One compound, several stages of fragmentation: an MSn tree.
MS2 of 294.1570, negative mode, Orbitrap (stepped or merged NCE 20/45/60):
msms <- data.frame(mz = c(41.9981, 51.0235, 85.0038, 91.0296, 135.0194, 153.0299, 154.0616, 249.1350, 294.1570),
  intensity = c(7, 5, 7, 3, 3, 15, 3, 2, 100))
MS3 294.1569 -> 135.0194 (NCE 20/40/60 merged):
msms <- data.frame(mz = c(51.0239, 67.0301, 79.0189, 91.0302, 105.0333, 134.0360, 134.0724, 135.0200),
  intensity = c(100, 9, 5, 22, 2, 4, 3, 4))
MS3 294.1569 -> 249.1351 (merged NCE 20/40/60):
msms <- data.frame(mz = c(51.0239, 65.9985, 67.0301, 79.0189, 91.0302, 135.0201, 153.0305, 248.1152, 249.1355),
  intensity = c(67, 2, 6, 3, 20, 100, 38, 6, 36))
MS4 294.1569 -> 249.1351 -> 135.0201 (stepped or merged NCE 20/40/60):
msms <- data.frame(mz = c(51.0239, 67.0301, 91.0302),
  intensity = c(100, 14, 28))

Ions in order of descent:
C13H20N5O3- -(C7H17N3O)-> C6H3N2O2-
C13H20N5O3- -(CH3NO)-> C12H17N4O2- -(C6H14N2)-> C6H3N2O2-
Question: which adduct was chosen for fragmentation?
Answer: [M-H]-
Question: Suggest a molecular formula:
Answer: C13H21N5O3
Question: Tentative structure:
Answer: CCCc1[nH]nc(C(=O)N2CC(CN)CC2C)c1[N+](=O)[O-]
